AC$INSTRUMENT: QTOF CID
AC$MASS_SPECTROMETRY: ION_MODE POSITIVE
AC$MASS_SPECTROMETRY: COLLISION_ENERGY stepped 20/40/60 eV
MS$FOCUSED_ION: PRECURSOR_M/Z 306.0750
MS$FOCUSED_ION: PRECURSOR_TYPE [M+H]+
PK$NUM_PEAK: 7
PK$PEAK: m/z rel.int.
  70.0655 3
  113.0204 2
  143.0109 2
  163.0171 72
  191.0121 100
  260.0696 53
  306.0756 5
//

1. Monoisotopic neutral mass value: 305.0675
2. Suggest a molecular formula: C13H11F4NO3
3. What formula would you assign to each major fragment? 260.0696 C12H10F4NO+; 163.0171 C7H3F4+; 70.0655 C4H8N+
4. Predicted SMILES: O=C(O)C1CCCN1C(=O)c1cc(F)cc(C(F)(F)F)c1
